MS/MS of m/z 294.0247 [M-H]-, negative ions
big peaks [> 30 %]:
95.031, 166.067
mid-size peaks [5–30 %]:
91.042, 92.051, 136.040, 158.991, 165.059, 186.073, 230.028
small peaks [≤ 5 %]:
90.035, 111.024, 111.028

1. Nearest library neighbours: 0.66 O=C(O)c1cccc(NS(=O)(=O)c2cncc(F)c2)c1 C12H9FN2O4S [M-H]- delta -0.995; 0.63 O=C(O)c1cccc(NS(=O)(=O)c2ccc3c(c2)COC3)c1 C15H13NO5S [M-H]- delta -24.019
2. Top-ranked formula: C13H10FNO4S
3. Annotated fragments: 230.028 C12H8NO2S-, 136.040 C7H6NO2-, 95.031 C6H4F-, 92.051 C6H6N-, 91.042 C6H5N-, 90.035 C6H4N-
4. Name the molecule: 3-(2-fluorobenzenesulfonamido)benzoic acid
5. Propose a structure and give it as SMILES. O=C(O)c1cccc(NS(=O)(=O)c2ccccc2F)c1
6. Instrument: Bruker timsTOF Pro 2
7. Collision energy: 40 eV
8. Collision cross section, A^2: 160.1
